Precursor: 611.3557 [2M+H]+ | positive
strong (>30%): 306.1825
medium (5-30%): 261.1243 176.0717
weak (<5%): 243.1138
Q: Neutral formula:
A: C16H23N3O3
Q: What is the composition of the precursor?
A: C32H47N6O6+
Q: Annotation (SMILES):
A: CN(C)C(=O)c1cccc(C(=O)N2CC(O)C(N(C)C)C2)c1
Q: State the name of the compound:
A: 3-[(3S,4S)-3-(dimethylamino)-4-hydroxypyrrolidine-1-carbonyl]-N,N-dimethylbenzamide
Q: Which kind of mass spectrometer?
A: Bruker timsTOF Pro 2
Q: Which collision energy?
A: 20/40/60 eV combined
Q: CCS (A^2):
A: 237.2
